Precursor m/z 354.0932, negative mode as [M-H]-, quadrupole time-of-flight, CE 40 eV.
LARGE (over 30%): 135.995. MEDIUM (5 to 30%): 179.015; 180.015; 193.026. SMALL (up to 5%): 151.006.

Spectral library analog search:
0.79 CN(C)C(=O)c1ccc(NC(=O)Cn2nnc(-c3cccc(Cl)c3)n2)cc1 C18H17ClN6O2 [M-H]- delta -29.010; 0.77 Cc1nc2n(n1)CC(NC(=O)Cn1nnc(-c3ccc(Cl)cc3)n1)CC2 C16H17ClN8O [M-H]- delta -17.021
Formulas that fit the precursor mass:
C15H16ClF2N5O (-1.9 ppm), C11H17N9OS2 (+2.1 ppm), C16H14FN7S (-3.0 ppm), C20H18ClNO3 (+8.3 ppm), C9H16F2N7O4P (+9.9 ppm); 90 CHNOPSFCl formulas within 10 ppm
Which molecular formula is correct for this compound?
C15H16ClF2N5O
functional_groups:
amide; benzene ring; aryl chloride
What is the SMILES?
O=C(Cn1nnc(-c2ccc(Cl)cc2)n1)NC1CCCC(F)(F)C1
